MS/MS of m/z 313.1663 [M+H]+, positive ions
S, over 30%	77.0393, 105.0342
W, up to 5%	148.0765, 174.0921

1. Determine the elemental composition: C17H20N4O2
2. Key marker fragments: 105.0342 = benzoyl; 77.0393 = phenyl
3. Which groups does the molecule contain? amide; tertiary amine; benzene ring; piperazine
4. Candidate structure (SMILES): O=C(c1ccccc1)N1CCN(Cc2nc(C3CC3)no2)CC1
5. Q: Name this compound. 1-benzoyl-4-[(3-cyclopropyl-1,2,4-oxadiazol-5-yl)methyl]piperazine
6. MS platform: Bruker timsTOF Pro 2
7. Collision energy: 60 eV
8. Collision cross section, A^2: 181.0
